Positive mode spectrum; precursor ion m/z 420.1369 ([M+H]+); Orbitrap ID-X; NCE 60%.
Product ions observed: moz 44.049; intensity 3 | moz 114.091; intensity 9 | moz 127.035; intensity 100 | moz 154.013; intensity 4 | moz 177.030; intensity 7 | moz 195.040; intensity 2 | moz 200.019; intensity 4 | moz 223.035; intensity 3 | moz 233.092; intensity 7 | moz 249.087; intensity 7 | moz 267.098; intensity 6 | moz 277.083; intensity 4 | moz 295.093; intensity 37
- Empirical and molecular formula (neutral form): C20H19F2N3O5
- Annotated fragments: 249.087 C12H13N2O4+, 233.092 C12H13N2O3+, 223.035 C9H7N2O5+, 177.030 C8H5N2O3+, 114.091 C6H12NO+
- Annotated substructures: amide; lactam; benzene ring; pyridine; aryl fluoride
- Write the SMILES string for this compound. CC1CCOC2Cn3cc(C(=O)NCc4ccc(F)cc4F)c(=O)c(O)c3C(=O)N12
- Which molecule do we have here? Dolutegravir
